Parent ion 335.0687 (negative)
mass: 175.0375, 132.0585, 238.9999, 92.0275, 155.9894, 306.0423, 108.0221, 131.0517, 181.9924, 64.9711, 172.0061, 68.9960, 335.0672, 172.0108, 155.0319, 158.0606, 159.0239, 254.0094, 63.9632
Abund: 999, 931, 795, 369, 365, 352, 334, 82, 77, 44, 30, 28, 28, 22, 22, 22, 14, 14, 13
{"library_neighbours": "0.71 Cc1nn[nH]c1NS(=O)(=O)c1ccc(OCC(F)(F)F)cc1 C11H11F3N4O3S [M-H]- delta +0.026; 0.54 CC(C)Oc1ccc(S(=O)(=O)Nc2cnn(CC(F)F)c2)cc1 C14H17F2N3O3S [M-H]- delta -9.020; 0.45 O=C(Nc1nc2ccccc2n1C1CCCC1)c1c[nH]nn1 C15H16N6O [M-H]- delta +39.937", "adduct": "[M-H]-", "formula": "C13H15F3N2O3S", "name": "N-[(1R,5S,6R)-3-azabicyclo[3.1.0]hexan-6-yl]-4-(2,2,2-trifluoroethoxy)benzene-1-sulfonamide", "smiles": "O=S(=O)(NC1C2CNCC21)c1ccc(OCC(F)(F)F)cc1", "instrument": "Bruker timsTOF Pro 2", "collision_energy": "40 eV", "ccs": "176.0"}
